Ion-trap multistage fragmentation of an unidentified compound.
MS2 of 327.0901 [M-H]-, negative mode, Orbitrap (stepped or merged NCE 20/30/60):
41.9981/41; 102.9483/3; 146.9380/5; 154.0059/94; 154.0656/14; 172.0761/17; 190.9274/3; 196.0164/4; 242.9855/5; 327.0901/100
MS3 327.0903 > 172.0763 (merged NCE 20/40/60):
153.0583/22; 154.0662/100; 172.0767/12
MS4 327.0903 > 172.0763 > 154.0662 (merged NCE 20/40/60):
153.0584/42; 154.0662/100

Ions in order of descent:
C18H16ClN2O2- -(C7H6ClNO)-> C11H10NO- -(H2O)-> C11H8N-
Which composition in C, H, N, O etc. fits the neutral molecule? C18H17ClN2O2
Compound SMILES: O=C(NC(CO)Cc1c[nH]c2ccccc12)c1ccc(Cl)cc1
